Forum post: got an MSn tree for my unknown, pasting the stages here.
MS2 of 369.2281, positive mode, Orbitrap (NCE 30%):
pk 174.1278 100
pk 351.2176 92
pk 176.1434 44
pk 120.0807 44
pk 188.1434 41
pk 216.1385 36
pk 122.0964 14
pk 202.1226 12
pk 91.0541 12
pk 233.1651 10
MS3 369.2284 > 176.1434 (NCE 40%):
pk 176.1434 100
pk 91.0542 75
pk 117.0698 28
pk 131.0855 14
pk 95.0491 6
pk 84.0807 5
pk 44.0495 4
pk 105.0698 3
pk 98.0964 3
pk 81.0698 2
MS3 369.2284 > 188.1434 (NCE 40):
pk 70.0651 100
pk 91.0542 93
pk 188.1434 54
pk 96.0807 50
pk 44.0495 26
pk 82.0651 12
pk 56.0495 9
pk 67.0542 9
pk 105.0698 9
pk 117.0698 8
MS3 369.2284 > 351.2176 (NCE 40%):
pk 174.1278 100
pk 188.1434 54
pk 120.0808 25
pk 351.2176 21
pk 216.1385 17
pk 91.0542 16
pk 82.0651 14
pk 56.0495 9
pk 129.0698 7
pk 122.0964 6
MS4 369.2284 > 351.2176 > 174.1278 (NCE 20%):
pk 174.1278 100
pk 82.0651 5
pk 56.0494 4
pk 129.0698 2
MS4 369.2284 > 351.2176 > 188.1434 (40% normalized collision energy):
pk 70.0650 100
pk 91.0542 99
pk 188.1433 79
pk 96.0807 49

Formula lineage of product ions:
C21H29N4O2+ -(C9H11N3O2)-> C12H18N+
C21H29N4O2+ -(C8H11N3O2)-> C13H18N+
C21H29N4O2+ -(H2O)-> C21H27N4O+ -(C9H11N3O)-> C12H16N+
C21H29N4O2+ -(H2O)-> C21H27N4O+ -(C8H9N3O)-> C13H18N+
ADDUCT: [M+H]+
FORMULA: C21H28N4O2
SMILES: O=C(Cn1cc(CC2(O)CCC2)nn1)N1CCC(Cc2ccccc2)CC1
